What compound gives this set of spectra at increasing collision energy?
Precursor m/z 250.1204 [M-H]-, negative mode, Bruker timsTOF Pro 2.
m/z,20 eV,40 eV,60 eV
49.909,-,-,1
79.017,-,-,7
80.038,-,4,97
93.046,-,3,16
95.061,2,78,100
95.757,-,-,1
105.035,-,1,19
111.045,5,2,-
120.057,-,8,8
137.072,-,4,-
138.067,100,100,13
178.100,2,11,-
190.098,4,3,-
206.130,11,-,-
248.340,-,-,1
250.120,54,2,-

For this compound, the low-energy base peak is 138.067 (C6H8N3O-) and the high-energy base peak is 95.061 (C5H7N2-).
Interpreted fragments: 206.130 C11H16N3O-; 178.100 C9H12N3O-; 138.067 C6H8N3O-; 95.061 C5H7N2-; 93.046 C5H5N2-; 80.038 C4H4N2-. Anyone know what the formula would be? C12H17N3O3. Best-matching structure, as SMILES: CCc1cc(C(=O)NC2(CC(=O)O)CCC2)n[nH]1. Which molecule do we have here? 2-[1-(5-ethyl-1H-pyrazole-3-amido)cyclobutyl]acetic acid.
